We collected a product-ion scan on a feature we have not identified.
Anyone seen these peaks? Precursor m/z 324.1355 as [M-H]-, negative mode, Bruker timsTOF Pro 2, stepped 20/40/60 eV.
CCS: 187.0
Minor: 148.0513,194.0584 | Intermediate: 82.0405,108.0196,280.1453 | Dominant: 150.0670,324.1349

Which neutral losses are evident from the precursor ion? CO2 (carbon dioxide) to 280.1453. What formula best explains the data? C18H19N3O3. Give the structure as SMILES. O=C(O)C1CC1C(=O)Nc1ccnn1C1CCCc2ccccc21.
